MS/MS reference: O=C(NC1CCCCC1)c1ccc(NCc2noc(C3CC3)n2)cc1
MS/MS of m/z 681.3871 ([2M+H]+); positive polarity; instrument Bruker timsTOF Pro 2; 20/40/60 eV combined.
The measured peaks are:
341.198 100 C19H25N4O2+
242.093 8 C13H12N3O2+
231.150 29 C14H19N2O+
149.071 7 C8H9N2O+
148.087 5 C8H10N3+
Collision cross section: 270.8
